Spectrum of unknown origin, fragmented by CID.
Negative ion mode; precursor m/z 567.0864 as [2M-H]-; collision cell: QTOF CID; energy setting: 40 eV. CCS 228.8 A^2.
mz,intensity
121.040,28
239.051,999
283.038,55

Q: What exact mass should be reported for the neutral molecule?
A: 284.0467
Q: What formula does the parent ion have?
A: C22H23N4O10S2-
Q: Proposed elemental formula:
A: C11H12N2O5S
Q: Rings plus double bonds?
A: 7
Q: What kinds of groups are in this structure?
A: carboxylic acid, amide, sulfone, pyridine
Q: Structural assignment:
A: c1ccc(C(=O)NC2CCS(=O)(=O)C2)nc1C(=O)O
